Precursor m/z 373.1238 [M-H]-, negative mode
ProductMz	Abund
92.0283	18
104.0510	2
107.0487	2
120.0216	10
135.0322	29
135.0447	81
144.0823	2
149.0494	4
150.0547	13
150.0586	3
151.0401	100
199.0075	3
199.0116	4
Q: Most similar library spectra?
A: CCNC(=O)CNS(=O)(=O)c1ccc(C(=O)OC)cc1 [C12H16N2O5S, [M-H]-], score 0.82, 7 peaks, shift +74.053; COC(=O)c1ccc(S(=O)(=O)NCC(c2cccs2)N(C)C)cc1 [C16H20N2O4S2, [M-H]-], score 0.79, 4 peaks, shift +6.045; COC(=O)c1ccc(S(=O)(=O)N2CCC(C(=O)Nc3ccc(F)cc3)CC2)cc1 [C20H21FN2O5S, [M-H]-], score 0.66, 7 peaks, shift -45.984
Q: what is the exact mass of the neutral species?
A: 374.1300
Q: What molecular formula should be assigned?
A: C19H22N2O4S
Q: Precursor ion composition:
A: C19H21N2O4S-
Q: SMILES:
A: COC(=O)c1ccc(S(=O)(=O)NCCN2CCc3ccccc3C2)cc1
Q: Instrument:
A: Bruker timsTOF Pro 2
Q: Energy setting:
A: 60 eV
Q: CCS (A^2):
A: 194.0
